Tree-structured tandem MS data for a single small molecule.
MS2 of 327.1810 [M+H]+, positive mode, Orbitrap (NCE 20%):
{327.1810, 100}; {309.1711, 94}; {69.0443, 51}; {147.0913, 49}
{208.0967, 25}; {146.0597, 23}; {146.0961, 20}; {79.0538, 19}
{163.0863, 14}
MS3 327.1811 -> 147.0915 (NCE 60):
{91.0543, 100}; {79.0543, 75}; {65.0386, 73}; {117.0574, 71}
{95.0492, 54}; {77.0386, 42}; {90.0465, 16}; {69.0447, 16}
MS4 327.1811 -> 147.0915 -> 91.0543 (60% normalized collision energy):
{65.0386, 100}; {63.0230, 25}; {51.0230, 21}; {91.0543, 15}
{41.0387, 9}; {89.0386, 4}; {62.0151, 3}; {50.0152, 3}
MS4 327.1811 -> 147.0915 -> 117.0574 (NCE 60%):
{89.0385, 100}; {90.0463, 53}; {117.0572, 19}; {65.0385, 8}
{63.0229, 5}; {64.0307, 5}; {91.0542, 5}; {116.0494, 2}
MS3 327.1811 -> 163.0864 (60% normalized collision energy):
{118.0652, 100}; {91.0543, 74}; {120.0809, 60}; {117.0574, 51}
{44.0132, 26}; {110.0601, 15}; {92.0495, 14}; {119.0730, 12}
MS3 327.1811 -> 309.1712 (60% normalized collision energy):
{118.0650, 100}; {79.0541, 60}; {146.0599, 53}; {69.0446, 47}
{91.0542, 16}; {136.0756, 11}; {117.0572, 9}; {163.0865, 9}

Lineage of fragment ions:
C18H23N4O2+ -(C9H12N2O2)-> C9H11N2+ -(C2H4N2)-> C7H7+
C18H23N4O2+ -(C9H12N2O2)-> C9H11N2+ -(CH4N)-> C8H7N+
C18H23N4O2+ -(C9H12N2O)-> C9H11N2O+
C18H23N4O2+ -(H2O)-> C18H21N4O+
Which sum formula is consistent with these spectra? C18H22N4O2. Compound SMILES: O=C(NC1CC(Cn2cccn2)CC1O)c1ccnc2c1CCC2.
